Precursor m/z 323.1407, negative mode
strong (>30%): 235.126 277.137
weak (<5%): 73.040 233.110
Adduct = [M+HCOO]-
Neutral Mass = 278.1431
Formula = C15H19FN2O2
Fragments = 277.137 C15H18FN2O2-, 235.126 C13H16FN2O-
Smiles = CC(=O)NCC(=O)NC1CCC(c2ccc(F)cc2)C1
Instrument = Bruker timsTOF Pro 2
Collision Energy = stepped 20/40/60 eV
Ccs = 176.6
